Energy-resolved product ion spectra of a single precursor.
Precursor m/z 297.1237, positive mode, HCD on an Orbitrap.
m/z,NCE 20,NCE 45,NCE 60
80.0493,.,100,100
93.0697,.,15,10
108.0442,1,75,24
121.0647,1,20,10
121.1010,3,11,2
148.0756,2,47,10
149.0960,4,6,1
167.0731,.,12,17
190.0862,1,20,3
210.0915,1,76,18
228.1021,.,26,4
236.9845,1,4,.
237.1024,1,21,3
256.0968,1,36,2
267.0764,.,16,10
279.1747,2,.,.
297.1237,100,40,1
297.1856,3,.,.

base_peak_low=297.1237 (C17H17N2O3+); base_peak_high=80.0493 (C5H6N+)
Question: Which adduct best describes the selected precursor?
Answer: [M+H]+
Question: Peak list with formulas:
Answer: 267.0764 C15H11N2O3+; 237.1024 C15H13N2O+; 190.0862 C11H12NO2+; 167.0731 C12H9N+; 148.0756 C9H10NO+; 108.0442 C6H6NO+; 80.0493 C5H6N+
Question: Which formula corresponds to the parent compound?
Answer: C17H16N2O3
Question: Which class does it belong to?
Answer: Phenols / 1-hydroxy-4-unsubstituted benzenoids
Question: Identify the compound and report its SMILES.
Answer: Cc1noc(C)c1-c1cc(O)cc(C(O)c2cccnc2)c1
Question: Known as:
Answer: OXFBD04
